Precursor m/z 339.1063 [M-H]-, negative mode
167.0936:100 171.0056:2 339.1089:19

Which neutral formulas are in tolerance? C12H21F5O3S (+1.2 ppm), C8H20F4N6S2 (+2.6 ppm), C15H15F3N4O2 (-3.3 ppm), C12H19ClF2N4O3 (+6.5 ppm), C19H23Cl2F (-7.4 ppm); 78 CHNOPSFCl formulas within 10 ppm. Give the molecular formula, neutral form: C15H15F3N4O2. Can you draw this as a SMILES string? c1(C2CCCN(C(=O)Cc3cc(F)c(F)cc3F)C2)nc(=O)[nH][nH]1. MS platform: Bruker timsTOF Pro 2. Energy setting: 20 eV. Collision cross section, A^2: 173.0.
